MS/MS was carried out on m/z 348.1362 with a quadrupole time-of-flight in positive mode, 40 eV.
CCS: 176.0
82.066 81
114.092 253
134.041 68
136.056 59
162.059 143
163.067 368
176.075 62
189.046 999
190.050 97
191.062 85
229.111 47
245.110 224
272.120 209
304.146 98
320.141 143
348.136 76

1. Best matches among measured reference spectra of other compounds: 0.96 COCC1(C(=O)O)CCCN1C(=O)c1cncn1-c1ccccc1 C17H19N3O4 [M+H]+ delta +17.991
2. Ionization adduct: [M+H]+
3. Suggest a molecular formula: C17H18FN3O4
4. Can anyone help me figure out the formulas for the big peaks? 320.141 C16H19FN3O3+; 272.120 C15H15FN3O+; 189.046 C10H6FN2O+; 163.067 C9H8FN2+; 114.092 C6H12NO+
5. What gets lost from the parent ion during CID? CO (carbon monoxide) to 320.141
6. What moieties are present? carboxylic acid, amide, methoxy, benzene ring, pyrrolidine, imidazole, aryl fluoride
7. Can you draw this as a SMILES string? COCC1(C(=O)O)CCCN1C(=O)c1cncn1-c1ccc(F)cc1
